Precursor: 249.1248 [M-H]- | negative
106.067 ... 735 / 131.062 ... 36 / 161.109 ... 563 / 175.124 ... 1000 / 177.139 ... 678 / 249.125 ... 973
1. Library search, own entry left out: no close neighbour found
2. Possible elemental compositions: C13H18N2O3 (+1.3 ppm), C10H19FN2O4 (-3.2 ppm), C8H19ClN6O (+4.8 ppm), C7H19N6O2P (+5.5 ppm), C13H21ClF2 (+8.4 ppm); 10 CHNOPSFCl formulas within 10 ppm
3. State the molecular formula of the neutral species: C13H18N2O3
4. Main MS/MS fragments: 177.139 C11H17N2-; 175.124 C11H15N2-; 161.109 C10H13N2-; 131.062 C8H7N2-; 106.067 C7H8N-
5. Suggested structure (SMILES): C(C(=O)O)N(C(=O)c1cc(CC)ccn1)C(C)C
6. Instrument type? Bruker timsTOF Pro 2
7. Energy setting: stepped 20/40 eV
8. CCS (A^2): 160.5
